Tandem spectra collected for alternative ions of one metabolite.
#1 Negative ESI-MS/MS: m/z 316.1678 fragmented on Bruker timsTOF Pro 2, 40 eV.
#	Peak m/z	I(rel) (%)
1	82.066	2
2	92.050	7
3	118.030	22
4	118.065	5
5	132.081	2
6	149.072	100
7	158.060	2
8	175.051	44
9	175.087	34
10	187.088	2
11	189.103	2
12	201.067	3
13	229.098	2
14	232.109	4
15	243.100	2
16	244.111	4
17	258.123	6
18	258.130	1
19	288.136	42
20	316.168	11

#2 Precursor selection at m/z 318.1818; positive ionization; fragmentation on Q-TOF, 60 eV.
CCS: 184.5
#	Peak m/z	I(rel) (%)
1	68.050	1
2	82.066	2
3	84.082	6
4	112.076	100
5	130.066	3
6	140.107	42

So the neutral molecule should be 317.1751 from 316.1678 as [M-H]-; 317.1745 from 318.1818 as [M+H]+.
Question: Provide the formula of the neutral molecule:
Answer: C17H23N3O3
Question: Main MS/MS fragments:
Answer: from the [M+H]+ precursor, 140.107 C8H14NO+, 112.076 C6H10NO+, 84.082 C5H10N+
Question: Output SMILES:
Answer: CNC(=O)c1cccc(NC(=O)C2(N3CCOCC3)CCC2)c1
Question: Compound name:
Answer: N-methyl-3-[1-(morpholin-4-yl)cyclobutaneamido]benzamide
